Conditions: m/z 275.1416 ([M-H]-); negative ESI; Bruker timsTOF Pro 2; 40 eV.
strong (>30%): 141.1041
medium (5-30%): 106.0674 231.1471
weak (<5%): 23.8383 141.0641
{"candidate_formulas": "C13H25O4P (-0.6 ppm), C15H20N2O3 (+5.4 ppm), C10H18F2N6O (-7.7 ppm), C9H21N6O2P (+9.1 ppm); 14 CHNOPSFCl formulas within 10 ppm", "formula": "C15H20N2O3", "smiles": "Cc1ccc(NC(=O)C2CCCCN2C)cc1C(=O)O"}
